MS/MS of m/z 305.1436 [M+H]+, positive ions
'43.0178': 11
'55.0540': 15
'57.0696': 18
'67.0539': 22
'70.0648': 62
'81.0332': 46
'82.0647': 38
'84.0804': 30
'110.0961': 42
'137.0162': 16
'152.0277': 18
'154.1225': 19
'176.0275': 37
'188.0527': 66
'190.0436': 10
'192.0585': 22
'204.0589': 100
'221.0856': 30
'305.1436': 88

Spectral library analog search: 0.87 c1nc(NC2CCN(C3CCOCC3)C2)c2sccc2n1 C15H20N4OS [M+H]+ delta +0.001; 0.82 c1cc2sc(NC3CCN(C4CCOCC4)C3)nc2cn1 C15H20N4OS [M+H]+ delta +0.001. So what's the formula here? C15H20N4OS. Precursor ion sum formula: C15H21N4OS+. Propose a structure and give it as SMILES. Cc1cnc(OC2CCN(Cc3scnc3C)CC2)nc1. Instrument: Orbitrap ID-X. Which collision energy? NCE 45%.
